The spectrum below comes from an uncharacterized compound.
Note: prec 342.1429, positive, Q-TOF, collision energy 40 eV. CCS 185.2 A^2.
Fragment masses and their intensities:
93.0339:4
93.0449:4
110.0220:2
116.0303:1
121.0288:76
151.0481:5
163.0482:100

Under [M+H]+, neutral M equals 342.1429 - 1.0073 = 341.1356 Da.
Taking C16H18F3N3O2 from the 57 candidates at 10 ppm (+1.5 ppm error, RDBE 8).
Interpreting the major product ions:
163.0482 C6H6F3N2+, loss of C10H13NO2
151.0481 C5H6F3N2+, loss of C11H13NO2
121.0288 C7H5O2+, loss of C9H14F3N3
93.0449 C5H5N2+, loss of C11H14F3NO2
93.0339 C6H5O+, loss of C10H14F3N3O
Answer: 4-(propan-2-yloxy)-N-{[1-(2,2,2-trifluoroethyl)-1H-pyrazol-4-yl]methyl}benzamide; C16H18F3N3O2; CC(C)Oc1ccc(C(=O)NCc2cnn(CC(F)(F)F)c2)cc1
